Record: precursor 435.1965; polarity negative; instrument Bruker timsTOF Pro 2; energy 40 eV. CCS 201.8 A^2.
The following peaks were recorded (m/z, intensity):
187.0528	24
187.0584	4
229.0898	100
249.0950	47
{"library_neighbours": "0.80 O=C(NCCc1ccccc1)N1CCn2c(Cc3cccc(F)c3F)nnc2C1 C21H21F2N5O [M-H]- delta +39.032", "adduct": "[M+HCOO]-", "formula": "C19H24F2N6O", "fragments": "249.0950 C12H11F2N4-; 229.0898 C12H10FN4-", "smiles": "CN1CCCC1CNC(=O)N1CCn2c(Cc3cccc(F)c3F)nnc2C1"}
